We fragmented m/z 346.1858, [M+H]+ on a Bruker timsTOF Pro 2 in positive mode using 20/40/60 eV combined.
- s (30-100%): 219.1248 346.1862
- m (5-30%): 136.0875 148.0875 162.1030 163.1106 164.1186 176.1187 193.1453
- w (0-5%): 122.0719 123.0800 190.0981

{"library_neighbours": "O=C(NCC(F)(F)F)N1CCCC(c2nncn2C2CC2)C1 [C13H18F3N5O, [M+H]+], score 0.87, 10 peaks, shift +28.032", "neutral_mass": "345.1776", "candidate_formulas": "C12H24ClN9O (-2.1 ppm), C15H22F3N5O (+2.5 ppm), C17H25F2NO4 (+9.7 ppm); 37 CHNOPSFCl formulas within 10 ppm", "formula": "C15H22F3N5O", "fragments": "219.1248 C11H15N4O+, 193.1453 C10H17N4+, 190.0981 C10H12N3O+, 176.1187 C10H14N3+, 164.1186 C9H14N3+, 162.1030 C9H12N3+, 136.0875 C7H10N3+", "smiles": "CCC(NC(=O)N1CCCC(c2nnc3n2CCC3)C1)C(F)(F)F"}
